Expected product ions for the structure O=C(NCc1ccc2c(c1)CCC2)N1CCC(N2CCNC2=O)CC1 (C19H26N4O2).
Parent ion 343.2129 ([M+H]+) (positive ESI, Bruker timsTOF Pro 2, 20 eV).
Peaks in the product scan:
82.065 <2> "C5H8N+"
125.071 <6> "C6H9N2O+"
131.087 <100> "C10H11+"
152.084 <14> "C7H10N3O+"
165.092 <3>
170.130 <9> "C8H16N3O+"
196.109 <25> "C9H14N3O2+"
213.136 <15> "C9H17N4O2+"
300.205 <3> "C18H26N3O+"
326.186 <24> "C19H24N3O2+"
343.213 <17> "C19H27N4O2+"
